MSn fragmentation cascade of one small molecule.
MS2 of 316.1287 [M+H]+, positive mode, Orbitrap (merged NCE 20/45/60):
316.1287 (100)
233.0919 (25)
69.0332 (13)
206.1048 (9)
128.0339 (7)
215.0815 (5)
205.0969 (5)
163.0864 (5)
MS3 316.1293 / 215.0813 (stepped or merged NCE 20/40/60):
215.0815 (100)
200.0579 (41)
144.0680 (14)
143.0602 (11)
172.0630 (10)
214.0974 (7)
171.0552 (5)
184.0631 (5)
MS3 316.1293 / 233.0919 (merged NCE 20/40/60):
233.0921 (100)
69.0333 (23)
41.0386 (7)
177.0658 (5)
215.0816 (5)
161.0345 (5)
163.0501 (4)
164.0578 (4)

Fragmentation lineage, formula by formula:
C16H18N3O4+, minus C4H7NO2 gives C12H11N2O2+
C16H18N3O4+, minus C4H5NO gives C12H13N2O3+
formula: C16H17N3O4
smiles: c1cc(N2CCCC2=O)c(OC)cc1NC(=O)c1cc(C)on1
